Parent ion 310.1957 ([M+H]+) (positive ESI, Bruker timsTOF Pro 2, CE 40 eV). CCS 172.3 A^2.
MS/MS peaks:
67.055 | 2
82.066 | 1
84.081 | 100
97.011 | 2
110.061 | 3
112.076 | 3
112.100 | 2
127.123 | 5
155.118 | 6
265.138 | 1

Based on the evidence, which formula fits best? C16H27N3OS
Class-specific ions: 84.081 = tetrahydropyridinium (piperidine type)
Degree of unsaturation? 5
Structure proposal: CC(CNC(=O)N1CCCC(N(C)C)C1)Cc1cccs1
